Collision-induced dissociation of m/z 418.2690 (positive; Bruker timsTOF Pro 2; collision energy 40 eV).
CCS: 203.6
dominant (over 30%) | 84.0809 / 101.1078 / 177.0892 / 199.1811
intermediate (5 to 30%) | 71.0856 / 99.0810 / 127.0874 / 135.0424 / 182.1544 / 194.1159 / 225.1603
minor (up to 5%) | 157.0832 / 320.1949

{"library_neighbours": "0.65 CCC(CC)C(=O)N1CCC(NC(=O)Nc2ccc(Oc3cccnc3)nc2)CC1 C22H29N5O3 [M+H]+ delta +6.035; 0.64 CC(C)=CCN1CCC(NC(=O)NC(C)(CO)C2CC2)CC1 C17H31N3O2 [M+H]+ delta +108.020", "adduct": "[M+H]+", "candidate_formulas": "C14H37FN7O4P (-2.7 ppm), C21H34F3N3O2 (+3.4 ppm), C15H36FN5O7 (+4.4 ppm), C24H33F2N3O (+6.1 ppm), C17H30F3N9 (+9.8 ppm); 46 CHNOPSFCl formulas within 10 ppm", "formula": "C21H34F3N3O2", "precursor_ion": "C21H35F3N3O2+", "fragments": "225.1603 C12H21N2O2+, 199.1811 C11H23N2O+, 194.1159 C9H15F3N+, 177.0892 C9H12F3+, 127.0874 C6H11N2O+, 101.1078 C5H13N2+, 84.0809 C5H10N+, 71.0856 C5H11+", "rdbe": "5", "smiles": "CCC(CC)C(=O)N1CCC(NC(=O)NC23CCC(C(F)(F)F)(CC2)CC3)CC1"}
